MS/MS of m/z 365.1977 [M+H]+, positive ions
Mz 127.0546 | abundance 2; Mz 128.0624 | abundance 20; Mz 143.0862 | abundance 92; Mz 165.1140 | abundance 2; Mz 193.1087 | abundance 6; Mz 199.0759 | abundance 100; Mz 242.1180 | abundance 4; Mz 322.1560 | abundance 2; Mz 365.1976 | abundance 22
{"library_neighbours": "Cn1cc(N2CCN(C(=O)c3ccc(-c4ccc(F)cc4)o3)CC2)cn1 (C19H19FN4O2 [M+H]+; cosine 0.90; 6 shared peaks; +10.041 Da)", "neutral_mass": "364.1899", "formula": "C21H24N4O2", "fragments": "242.1180 C15H16NO2+, 199.0759 C13H11O2+, 193.1087 C9H13N4O+, 143.0862 C11H11+, 128.0624 C10H8+", "smiles": "CCc1ccc(-c2ccc(C(=O)N3CCN(c4cnn(C)c4)CC3)o2)cc1", "instrument": "Bruker timsTOF Pro 2", "collision_energy": "20/40/60 eV combined", "ccs": "200.4"}
